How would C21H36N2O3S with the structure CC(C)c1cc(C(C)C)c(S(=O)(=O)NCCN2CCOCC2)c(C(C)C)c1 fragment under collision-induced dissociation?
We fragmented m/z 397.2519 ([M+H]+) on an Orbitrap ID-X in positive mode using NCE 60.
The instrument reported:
100.075 999 C5H10NO+
91.054 717 C7H7+
114.091 709 C6H12NO+
175.148 602
133.101 344
105.070 300
119.085 188
70.065 177 C4H8N+
